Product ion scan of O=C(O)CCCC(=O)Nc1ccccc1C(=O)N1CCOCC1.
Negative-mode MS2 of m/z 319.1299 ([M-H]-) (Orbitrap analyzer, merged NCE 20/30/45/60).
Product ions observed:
strong [> 30 %]:
92.0499 [C6H6N-], 136.0396, 319.1289 [C16H19N2O5-]
medium [5–30 %]:
69.0339 [C4H5O-], 113.0237 [C5H5O3-], 188.0707 [C11H10NO2-], 205.0973 [C11H13N2O2-], 232.0605 [C12H10NO4-]
